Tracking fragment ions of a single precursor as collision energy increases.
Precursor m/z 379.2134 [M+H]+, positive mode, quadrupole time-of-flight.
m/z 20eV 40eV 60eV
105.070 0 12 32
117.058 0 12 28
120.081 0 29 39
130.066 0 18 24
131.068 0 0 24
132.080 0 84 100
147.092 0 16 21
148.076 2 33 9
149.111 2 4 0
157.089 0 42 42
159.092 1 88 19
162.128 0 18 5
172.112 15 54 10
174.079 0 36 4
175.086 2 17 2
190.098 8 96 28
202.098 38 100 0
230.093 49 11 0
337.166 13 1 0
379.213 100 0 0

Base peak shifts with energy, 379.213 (C22H27N4O2+) first, then 132.080 (C9H10N+) at the top of the ramp.
Fragments	337.166 C19H21N4O2+; 230.093 C12H12N3O2+; 202.098 C11H12N3O+; 190.098 C10H12N3O+; 172.112 C12H14N+; 162.128 C11H16N+; 157.089 C11H11N+; 148.076 C9H10NO+
Formula	C22H26N4O2
Smiles	Cc1ccc(C)c(-n2cnc(=O)n2CC(=O)Nc2c(C)cccc2C(C)C)c1
Name	2-[2-(2,5-dimethylphenyl)-5-oxo-2,5-dihydro-1H-1,2,4-triazol-1-yl]-N-[2-methyl-6-(propan-2-yl)phenyl]acetamide
